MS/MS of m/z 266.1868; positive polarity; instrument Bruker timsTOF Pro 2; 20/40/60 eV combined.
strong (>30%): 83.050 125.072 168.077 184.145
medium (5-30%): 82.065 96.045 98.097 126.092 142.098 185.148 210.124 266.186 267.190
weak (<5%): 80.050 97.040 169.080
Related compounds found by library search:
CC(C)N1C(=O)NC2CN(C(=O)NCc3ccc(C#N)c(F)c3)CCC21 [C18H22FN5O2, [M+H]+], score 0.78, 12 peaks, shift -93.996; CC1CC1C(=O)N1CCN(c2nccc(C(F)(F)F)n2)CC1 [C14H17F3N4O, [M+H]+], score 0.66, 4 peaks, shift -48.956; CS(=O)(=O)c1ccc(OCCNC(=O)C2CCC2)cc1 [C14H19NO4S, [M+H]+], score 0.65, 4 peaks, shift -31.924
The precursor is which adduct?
[M+H-H2O]+
Give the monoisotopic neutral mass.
283.1896
What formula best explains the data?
C14H25N3O3
Composition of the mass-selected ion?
C14H24N3O2+
Neutral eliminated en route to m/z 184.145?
C5H6O
Count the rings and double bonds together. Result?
4
Which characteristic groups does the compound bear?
amide; alcohol; urea; piperidine
Connectivity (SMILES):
CC(C)N1C(=O)NC2CN(C(=O)CC(C)(C)O)CCC21
